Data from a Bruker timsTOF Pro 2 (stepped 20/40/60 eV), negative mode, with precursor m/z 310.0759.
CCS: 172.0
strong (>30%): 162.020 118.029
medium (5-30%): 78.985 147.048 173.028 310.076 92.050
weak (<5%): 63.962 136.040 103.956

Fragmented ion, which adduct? [M-H]-
exact_mass_neutral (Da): 311.0827
Precursor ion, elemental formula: C14H16NO5S-
Fragment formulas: 173.028 C7H9O3S-, 162.020 C8H4NO3-, 147.048 C6H11O2S-, 118.029 C7H4NO-, 78.985 CH3O2S-
Give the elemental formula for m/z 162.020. C8H4NO3-
Interpret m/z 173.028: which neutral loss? C7H7NO2
Q: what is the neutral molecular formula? C14H17NO5S
What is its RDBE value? 7
functional_groups: carboxylic acid; amide; benzene ring
In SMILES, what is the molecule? O=C(CS(=O)(=O)C1CCCC1)Nc1ccc(C(=O)O)cc1
